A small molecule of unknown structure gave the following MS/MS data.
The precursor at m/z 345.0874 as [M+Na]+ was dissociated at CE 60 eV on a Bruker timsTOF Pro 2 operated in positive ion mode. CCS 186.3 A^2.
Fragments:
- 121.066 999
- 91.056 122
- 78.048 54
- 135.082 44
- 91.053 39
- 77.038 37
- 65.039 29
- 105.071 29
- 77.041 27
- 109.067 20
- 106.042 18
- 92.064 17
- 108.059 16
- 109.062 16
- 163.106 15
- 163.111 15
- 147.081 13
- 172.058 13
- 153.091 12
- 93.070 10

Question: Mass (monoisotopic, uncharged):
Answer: 322.0987
Question: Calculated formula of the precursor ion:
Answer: C15H18N2NaO4S+
Question: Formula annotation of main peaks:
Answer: 135.082 C9H11O+, 121.066 C8H9O+, 78.048 C6H6+, 77.038 C6H5+
Question: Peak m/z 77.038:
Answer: C6H5+
Question: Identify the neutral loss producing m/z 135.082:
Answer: C6H7N2NaO3S
Question: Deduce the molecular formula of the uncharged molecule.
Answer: C15H18N2O4S
Question: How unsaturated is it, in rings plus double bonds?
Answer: 8
Question: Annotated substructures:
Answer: amide; methoxy; furan; thiophene
Question: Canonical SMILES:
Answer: CCc1ccc(C(COC)NC(=O)c2cc(C(N)=O)cs2)o1
